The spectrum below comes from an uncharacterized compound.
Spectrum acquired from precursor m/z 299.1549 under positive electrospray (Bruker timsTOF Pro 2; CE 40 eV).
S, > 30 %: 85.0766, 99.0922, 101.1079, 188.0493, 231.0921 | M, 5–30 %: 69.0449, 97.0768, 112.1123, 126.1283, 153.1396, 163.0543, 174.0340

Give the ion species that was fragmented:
[M+H]+
Molecular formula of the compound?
C13H22N4O2S
Which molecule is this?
1-cyclopentyl-4-(1H-imidazole-2-sulfonyl)-2-methylpiperazine
Connectivity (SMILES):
CC1CN(S(=O)(=O)c2ncc[nH]2)CCN1C1CCCC1
